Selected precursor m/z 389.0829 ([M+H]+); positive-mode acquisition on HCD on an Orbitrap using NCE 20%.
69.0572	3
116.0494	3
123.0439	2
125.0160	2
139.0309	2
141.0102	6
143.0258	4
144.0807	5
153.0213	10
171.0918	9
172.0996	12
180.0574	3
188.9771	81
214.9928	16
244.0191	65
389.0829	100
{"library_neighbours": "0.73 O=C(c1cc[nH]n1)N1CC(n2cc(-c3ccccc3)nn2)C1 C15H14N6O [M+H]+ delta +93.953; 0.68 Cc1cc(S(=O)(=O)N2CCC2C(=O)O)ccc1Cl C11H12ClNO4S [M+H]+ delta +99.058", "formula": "C18H17ClN4O2S", "smiles": "S(=O)(=O)(c1cc(Cl)ccc1C)N1CC(n2cc(-c3ccccc3)nn2)C1"}
